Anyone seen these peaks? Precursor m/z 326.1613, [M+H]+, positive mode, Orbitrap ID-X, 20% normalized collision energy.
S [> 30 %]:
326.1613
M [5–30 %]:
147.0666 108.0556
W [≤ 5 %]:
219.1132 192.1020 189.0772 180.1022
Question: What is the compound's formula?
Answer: C17H19N5O2
Question: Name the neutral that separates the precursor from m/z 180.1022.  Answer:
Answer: C7H6N4
Question: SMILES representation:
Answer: COc1ccc(NC(=O)CCNc2cnc3cnccn23)c(C)c1
Question: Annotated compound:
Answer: 3-({IMIDAZO[1,2-A]PYRAZIN-3-YL}AMINO)-N-(4-METHOXY-2-METHYLPHENYL)PROPANAMIDE
